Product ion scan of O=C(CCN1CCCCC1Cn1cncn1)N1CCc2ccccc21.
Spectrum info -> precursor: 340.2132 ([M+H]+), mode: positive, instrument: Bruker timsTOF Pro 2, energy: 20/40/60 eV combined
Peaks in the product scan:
m/z;Rel. Int.;Ion
81.070;3;C6H9+
82.065;18;C5H8N+
110.097;79;C7H12N+
118.065;2;C8H8N+
128.050;7;C9H6N+
132.081;2;C9H10N+
146.060;6;C9H8NO+
174.091;7;C11H12NO+
179.130;100;C9H15N4+
271.181;16;C17H23N2O+
340.213;42;C19H26N5O+
CCS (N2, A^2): 182.3
